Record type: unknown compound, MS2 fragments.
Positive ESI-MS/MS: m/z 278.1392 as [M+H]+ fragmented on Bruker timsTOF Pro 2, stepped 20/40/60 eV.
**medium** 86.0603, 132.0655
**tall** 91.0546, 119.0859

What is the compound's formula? C15H19NO4. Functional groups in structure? carboxylic acid; amide; benzene ring; morpholine. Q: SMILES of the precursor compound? c1cccc(C(CC)C(=O)N2CCOCC2C(=O)O)c1. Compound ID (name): 4-(2-phenylbutanoyl)morpholine-3-carboxylic acid.
